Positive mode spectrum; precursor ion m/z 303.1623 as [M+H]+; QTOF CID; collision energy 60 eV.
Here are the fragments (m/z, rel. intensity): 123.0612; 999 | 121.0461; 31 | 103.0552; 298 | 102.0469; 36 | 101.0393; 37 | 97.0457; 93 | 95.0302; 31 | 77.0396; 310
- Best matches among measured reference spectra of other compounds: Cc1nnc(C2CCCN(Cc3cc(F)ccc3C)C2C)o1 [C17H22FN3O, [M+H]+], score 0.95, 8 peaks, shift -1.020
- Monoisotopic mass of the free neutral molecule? 302.1543
- Neutral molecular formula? C16H19FN4O
- MS2 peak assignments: 123.0612 C8H8F+; 97.0457 C6H6F+; 95.0302 C6H4F+
- What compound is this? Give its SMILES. c12[nH]nnc1CC(C(=O)N(C)Cc1ccc(F)c(C)c1)CC2
